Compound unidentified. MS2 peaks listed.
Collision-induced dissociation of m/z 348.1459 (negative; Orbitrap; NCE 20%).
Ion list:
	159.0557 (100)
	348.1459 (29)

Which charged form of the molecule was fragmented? [M-H]-. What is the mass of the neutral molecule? 349.1539. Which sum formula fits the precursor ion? C19H18N5O2-. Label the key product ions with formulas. 159.0557 C9H7N2O-. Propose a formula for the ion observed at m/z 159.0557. C9H7N2O-. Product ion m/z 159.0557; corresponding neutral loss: C10H11N3O. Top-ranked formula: C19H19N5O2. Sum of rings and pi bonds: 13. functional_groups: amide; benzene ring; pyridine; pyrrolidine. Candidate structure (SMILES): O=C(Cc1n[nH]c(=O)c2ccccc12)NC1CCN(c2ccccn2)C1.
